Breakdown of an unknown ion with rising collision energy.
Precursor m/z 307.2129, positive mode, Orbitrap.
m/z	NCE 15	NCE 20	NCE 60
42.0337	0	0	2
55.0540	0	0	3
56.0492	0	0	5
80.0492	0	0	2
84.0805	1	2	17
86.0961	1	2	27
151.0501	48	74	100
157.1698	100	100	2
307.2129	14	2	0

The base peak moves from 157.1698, C9H21N2+, at the lowest energy to 151.0501, C7H7N2O2+, at the highest.
adduct	[M+H]+
fragments	157.1698 C9H21N2+, 151.0501 C7H7N2O2+, 86.0961 C5H12N+, 84.0805 C5H10N+
formula	C16H26N4O2
smiles	CCN(CC)CC1CCN(C(=O)Nc2ccn(C)c(=O)c2)C1
